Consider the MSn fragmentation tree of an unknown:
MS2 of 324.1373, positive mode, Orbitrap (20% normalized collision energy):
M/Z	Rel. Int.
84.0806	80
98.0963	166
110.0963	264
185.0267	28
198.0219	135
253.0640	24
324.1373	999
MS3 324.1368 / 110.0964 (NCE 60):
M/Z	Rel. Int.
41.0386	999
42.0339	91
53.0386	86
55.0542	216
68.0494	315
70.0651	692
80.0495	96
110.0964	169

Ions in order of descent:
C15H22N3O3S+, minus C8H10N2O3S gives C7H12N+
Adduct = [M+H]+
Formula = C15H21N3O3S
Smiles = CC(=O)Nc1ccc(S(=O)(=O)N2CC(N3CCCC3)C2)cc1
